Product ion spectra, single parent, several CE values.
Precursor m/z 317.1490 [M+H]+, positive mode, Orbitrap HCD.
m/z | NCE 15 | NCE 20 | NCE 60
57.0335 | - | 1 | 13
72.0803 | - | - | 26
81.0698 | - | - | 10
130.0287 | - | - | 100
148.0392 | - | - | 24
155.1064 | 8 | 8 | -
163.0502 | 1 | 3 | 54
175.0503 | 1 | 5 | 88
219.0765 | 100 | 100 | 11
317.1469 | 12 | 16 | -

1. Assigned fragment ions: 219.0765 C11H11N2O3+, 175.0503 C9H7N2O2+, 163.0502 C8H7N2O2+, 81.0698 C6H9+, 57.0335 C3H5O+
2. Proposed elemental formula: C17H20N2O4
3. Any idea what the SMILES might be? O=c1[nH]n(CC2COC3(CCCCC3)O2)c(=O)c2ccccc12
